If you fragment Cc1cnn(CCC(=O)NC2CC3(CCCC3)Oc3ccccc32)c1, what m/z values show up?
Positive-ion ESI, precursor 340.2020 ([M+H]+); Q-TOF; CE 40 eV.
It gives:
m/z;abundance [%]
107.0497;100
187.1126;61
145.0654;52
119.0497;23
131.0497;15
133.0652;13
91.0548;10
159.0809;9
